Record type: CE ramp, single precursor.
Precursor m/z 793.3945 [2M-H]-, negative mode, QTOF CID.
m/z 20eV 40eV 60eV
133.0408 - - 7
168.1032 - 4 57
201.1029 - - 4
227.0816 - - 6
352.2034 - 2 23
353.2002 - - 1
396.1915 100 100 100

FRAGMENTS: 396.1915 C22H26N3O4-; 352.2034 C21H26N3O2-; 168.1032 C9H14NO2-
FORMULA: C22H27N3O4
NAME: 1-[1-(1,3-benzoxazol-2-yl)piperidine-4-carbonyl]-octahydro-1H-indole-2-carboxylic acid
SMILES: O=C(O)C1CC2CCCCC2N1C(=O)C1CCN(c2nc3ccccc3o2)CC1
